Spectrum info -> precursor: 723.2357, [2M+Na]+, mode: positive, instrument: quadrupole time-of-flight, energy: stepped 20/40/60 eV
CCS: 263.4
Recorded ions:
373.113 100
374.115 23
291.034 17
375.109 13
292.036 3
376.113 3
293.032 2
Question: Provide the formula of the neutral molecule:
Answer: C16H22N4OS2
Question: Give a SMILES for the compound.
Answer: NC(=O)CCSc1nnc(Cc2cccs2)n1C1CCCCC1
Question: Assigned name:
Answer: 3-({4-cyclohexyl-5-[(thiophen-2-yl)methyl]-4H-1,2,4-triazol-3-yl}sulfanyl)propanamide
